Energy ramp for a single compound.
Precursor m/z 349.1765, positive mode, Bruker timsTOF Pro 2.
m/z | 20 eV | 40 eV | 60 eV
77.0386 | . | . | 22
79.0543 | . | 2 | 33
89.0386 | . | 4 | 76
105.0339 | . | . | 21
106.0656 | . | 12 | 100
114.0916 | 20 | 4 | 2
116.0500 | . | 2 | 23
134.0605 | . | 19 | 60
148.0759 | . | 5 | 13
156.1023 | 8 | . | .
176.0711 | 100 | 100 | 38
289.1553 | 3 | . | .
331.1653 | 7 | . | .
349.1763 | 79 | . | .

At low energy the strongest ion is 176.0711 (C10H10NO2+), but at high energy 106.0656 (C7H8N+) outgrows it.
Which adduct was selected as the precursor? [M+H]+. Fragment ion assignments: 176.0711 C10H10NO2+; 148.0759 C9H10NO+; 134.0605 C8H8NO+; 116.0500 C8H6N+; 114.0916 C6H12NO+; 106.0656 C7H8N+; 105.0339 C7H5O+; 89.0386 C7H5+. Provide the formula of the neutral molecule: C18H24N2O5. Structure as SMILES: CC(=O)NCc1ccc(C(=O)N(CCC(=O)O)CC2CCCO2)cc1. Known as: 3-{1-[4-(acetamidomethyl)phenyl]-N-[(oxolan-2-yl)methyl]formamido}propanoic acid.
